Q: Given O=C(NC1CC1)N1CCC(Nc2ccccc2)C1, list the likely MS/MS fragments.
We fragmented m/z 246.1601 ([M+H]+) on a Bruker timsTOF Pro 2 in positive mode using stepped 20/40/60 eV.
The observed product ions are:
# S > 30 %
189.1030 [C11H13N2O+]; 161.0717 [C9H9N2O+]; 146.0973 [C10H12N+]; 118.0659 [C8H8N+]; 91.0555 [C7H7+]
# M 5–30 %
144.0815 [C10H10N+]; 131.0735 [C9H9N+]; 130.0660 [C9H8N+]; 117.0591 [C8H7N+]; 106.0659 [C7H8N+]; 104.0506 [C7H6N+]; 77.0399 [C6H5+]
# W ≤ 5 %
246.1616 [C14H20N3O+]; 172.0765 [C11H10NO+]; 163.1236 [C10H15N2+]; 86.0610 [C4H8NO+]
